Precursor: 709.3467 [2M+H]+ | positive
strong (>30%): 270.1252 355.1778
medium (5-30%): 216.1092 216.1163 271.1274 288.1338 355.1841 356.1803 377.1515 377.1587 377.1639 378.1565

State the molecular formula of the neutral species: C19H22N4O3
Which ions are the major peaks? 355.1778 C19H23N4O3+; 270.1252 C15H16N3O2+
Annotated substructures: lactam, benzene ring
Structure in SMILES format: CC1(c2nc(-c3cccc(CN4CCCC4=O)c3)no2)CCC(=O)NC1
Assigned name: 5-methyl-5-(3-{3-[(2-oxopyrrolidin-1-yl)methyl]phenyl}-1,2,4-oxadiazol-5-yl)piperidin-2-one
MS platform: Bruker timsTOF Pro 2
Energy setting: 60 eV
CCS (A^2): 248.8
